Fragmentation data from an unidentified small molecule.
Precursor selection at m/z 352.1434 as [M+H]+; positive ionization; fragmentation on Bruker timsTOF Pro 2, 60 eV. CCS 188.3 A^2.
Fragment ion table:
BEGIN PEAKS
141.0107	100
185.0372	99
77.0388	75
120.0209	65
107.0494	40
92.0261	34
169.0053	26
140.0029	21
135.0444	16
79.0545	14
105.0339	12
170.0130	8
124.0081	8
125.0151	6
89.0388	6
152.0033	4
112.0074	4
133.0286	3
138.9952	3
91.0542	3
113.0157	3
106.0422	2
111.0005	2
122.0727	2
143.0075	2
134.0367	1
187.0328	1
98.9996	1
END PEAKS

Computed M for [M+H]+: 352.1434 - 1.0073 = 351.1361
Taking C17H22ClN3O3 from the 65 candidates at 10 ppm (+3.3 ppm error, RDBE 8).
Product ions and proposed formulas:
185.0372 C9H10ClO2+, loss of C8H13N3O
169.0053 C8H6ClO2+, loss of C9H17N3O
141.0107 C7H6ClO+, loss of C10H17N3O2
135.0444 C8H7O2+, loss of C9H16ClN3O
125.0151 C7H6Cl+, loss of C10H17N3O3; chlorobenzyl
124.0081 C7H5Cl+, loss of C10H18N3O3
107.0494 C7H7O+, loss of C10H16ClN3O2; hydroxybenzyl
105.0339 C7H5O+, loss of C10H18ClN3O2
77.0388 C6H5+, loss of C11H18ClN3O3; phenyl
Fragmentation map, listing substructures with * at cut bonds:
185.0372 *Cc1cc(Cl)c(OC)c(OC)c1
169.0053 *c1cc(Cl)c(OC)c(OC)c1
135.0444 *c1cc(*)c(OC)c(OC)c1
Output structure COc1cc(CNc2nnc(CC3CCCC3)o2)cc(Cl)c1OC, formula C17H22ClN3O3.
